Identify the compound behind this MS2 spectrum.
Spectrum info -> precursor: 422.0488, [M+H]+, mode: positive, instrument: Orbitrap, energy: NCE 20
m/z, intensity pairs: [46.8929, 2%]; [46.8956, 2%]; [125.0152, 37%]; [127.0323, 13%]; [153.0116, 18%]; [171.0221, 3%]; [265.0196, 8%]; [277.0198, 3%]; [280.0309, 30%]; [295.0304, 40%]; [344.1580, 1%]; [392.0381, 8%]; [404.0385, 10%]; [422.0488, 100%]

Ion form [M+H]+; neutral M computed as 422.0488 - 1.0073 = 421.0415.
135 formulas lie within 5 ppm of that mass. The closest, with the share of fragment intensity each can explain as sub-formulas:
C9H15Cl2F2N9O2S +0.2 ppm, 97%
C18H17ClN3O3PS -0.4 ppm, 97%
C19H17Cl2N3O2S -0.8 ppm, 97%
C17H13ClFN5O3S +0.8 ppm, 97%
Rather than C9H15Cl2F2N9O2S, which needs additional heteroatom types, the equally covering C19H17Cl2N3O2S is selected (-0.8 ppm, RDBE 12).
Diagnostic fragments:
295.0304 C13H12ClN2O2S+, loss of C6H6ClN
280.0309 C12H11ClN3OS+, loss of C7H7ClO
153.0116 C6H5N2OS+, loss of C13H13Cl2NO
127.0323 C5H7N2S+, loss of C14H11Cl2NO2
125.0152 C7H6Cl+, loss of C12H12ClN3O2S; chlorobenzyl
The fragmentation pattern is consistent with O=C(CSc1ncc(CO)n1Cc1ccc(Cl)cc1)Nc1cccc(Cl)c1, formula C19H17Cl2N3O2S.
